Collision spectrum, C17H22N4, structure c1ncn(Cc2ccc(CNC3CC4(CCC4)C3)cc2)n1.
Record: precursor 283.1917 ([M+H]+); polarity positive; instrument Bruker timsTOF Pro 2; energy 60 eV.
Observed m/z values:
peak 170.0711 I=2 = C10H8N3+; peak 145.0766 I=12; peak 144.0696 I=3; peak 128.0502 I=20; peak 118.0656 I=40 = C8H8N+; peak 117.0576 I=16 = C8H7N+; peak 116.0500 I=10 = C8H6N+; peak 103.0547 I=8 = C8H7+; peak 101.0389 I=7 = C8H5+; peak 93.0702 I=8 = C7H9+; peak 91.0546 I=100 = C7H7+; peak 90.0467 I=3 = C7H6+; peak 79.0545 I=7 = C6H7+; peak 77.0387 I=38 = C6H5+; peak 67.0545 I=9 = C5H7+; peak 65.0389 I=7 = C5H5+
